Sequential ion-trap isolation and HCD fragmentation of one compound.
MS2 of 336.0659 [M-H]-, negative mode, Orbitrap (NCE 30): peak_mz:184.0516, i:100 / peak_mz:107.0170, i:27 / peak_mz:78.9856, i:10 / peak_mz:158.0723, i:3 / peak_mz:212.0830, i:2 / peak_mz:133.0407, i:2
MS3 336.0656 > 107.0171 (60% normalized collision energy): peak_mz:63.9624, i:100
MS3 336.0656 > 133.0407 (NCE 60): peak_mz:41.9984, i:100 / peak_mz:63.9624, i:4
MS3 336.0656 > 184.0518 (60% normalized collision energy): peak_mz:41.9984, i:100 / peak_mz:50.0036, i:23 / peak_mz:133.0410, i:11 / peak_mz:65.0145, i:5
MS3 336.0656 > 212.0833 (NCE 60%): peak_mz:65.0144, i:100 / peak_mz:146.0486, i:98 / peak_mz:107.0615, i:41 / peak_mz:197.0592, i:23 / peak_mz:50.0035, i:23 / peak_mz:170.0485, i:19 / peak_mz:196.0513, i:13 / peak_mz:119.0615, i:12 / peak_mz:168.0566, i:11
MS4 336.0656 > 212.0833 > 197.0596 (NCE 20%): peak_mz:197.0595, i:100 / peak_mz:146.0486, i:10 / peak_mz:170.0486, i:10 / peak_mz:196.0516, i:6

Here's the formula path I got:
C14H14N3O5S- -(C11H7N3O3)-> C3H7O2S-
C14H14N3O5S- -(C4H8O4S)-> C10H6N3O-
C14H14N3O5S- -(C2H4O4S)-> C12H10N3O- -(CH3)-> C11H7N3O-
What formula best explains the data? C14H15N3O5S. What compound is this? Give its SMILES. c1(-n2ccc(C(=O)O)n2)cccc(NC(=O)C(C)S(C)(=O)=O)c1.
